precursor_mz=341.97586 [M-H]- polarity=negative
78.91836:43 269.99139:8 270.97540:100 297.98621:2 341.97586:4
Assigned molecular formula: C16H10BrNO3
Parent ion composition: C16H9BrNO3-
Anyone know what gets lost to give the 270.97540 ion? C2HNO2
In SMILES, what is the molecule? O=C1NC(=O)C(c2ccc(-c3ccc(Br)cc3)cc2)=C1O
Instrument: Orbitrap ID-X
Collision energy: NCE 45%
